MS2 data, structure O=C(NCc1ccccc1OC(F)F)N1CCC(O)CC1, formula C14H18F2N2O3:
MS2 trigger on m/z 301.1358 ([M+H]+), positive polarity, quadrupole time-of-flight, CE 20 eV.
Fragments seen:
(301.137, 51), (281.130, 16), (157.046, 8), (134.061, 93), (132.082, 2), (128.071, 100), (110.060, 2), (102.092, 39), (84.081, 33)
Ion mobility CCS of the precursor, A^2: 165.9
